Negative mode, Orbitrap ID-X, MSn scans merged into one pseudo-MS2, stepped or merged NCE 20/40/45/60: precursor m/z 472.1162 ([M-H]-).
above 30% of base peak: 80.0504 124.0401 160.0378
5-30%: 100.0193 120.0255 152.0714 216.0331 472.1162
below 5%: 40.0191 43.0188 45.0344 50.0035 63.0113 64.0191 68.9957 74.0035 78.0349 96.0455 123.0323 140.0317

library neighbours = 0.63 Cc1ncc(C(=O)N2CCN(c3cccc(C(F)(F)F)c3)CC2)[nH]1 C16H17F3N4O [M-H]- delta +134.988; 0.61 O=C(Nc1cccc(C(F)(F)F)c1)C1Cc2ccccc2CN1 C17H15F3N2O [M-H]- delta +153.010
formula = C20H22F3N3O5S
rdbe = 10
smiles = CCOC(=O)c1cc(S(=O)(=O)N2CCCC2C(=O)Nc2cccc(C(F)(F)F)c2)cn1C
name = ETHYL 1-METHYL-4-[(2-{[3-(TRIFLUOROMETHYL)PHENYL]CARBAMOYL}PYRROLIDIN-1-YL)SULFONYL]-1H-PYRROLE-2-CARBOXYLATE
